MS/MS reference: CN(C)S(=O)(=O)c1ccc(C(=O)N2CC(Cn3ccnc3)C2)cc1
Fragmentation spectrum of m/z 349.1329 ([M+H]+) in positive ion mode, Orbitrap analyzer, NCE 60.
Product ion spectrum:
s >30%: [148.075 [C9H10NO+]]
m 5-30%: [69.045 [C3H5N2+], 92.016 [C2H6NOS+], 109.076 [C6H9N2+], 120.081 [C8H10N+], 121.076 [C7H9N2+], 139.086, 212.038 [C9H10NO3S+], 241.121]
w <5%: [42.034 [C2H4N+], 79.054 [C6H7+], 81.045 [C4H5N2+], 104.025, 105.033 [C7H5O+], 107.060 [C6H7N2+], 223.110]
